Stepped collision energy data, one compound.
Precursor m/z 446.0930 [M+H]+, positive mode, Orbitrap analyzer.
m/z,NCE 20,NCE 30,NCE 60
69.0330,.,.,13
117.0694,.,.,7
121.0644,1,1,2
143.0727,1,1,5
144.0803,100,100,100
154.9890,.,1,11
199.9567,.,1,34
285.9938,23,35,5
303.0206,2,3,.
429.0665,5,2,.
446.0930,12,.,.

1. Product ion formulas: 285.9938 C11H9ClNO4S+, 199.9567 C7H3ClNO2S+, 144.0803 C10H10N+, 69.0330 C4H5O+
2. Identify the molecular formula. C21H20ClN3O4S
3. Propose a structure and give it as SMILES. CC1CS(=O)(=O)N(c2ccc(C(=O)NCCc3c[nH]c4ccccc34)c(Cl)c2)C1=O
